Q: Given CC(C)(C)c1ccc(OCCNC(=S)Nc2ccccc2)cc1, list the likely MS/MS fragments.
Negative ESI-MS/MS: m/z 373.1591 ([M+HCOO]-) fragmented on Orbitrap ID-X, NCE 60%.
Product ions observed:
| m/z | rel. int. | ion |
|---|---|---|
| 57.975 | 91 | CNS- |
| 117.045 | 299 |  |
| 133.065 | 25 | C9H9O- |
| 149.096 | 999 | C10H13O- |
